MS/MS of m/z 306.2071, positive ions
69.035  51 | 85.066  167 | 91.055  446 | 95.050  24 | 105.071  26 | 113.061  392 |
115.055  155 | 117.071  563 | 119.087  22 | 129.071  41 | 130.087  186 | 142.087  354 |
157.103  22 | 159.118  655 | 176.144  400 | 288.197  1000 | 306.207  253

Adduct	[M+H]+
Neutral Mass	305.1991
Formula	C18H27NO3
Neutral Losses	H2O (water) to 288.197
Rdbe	6
Groups	amide; alcohol; benzene ring
Smiles	CC1OCCC1C(=O)NCC(C)(Cc1ccccc1)C(C)O
Instrument	Bruker timsTOF Pro 2
Collision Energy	20/40/60 eV combined
Ccs	172.2
